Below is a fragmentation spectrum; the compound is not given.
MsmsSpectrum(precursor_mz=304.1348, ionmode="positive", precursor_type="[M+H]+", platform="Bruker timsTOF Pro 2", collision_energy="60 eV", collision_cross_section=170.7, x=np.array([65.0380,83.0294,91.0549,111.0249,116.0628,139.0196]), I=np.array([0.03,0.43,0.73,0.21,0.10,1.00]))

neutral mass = 303.1271
precursor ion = C17H19FNO3+
fragments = 139.0196 C7H4FO2+, 111.0249 C6H4FO+, 83.0294 C5H4F+
formula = C17H18FNO3
rdbe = 9
groups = amide; phenol; alcohol; benzene ring; aryl fluoride
smiles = CC(NC(=O)c1ccc(O)cc1F)C(O)Cc1ccccc1
name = 2-fluoro-4-hydroxy-N-(3-hydroxy-4-phenylbutan-2-yl)benzamide
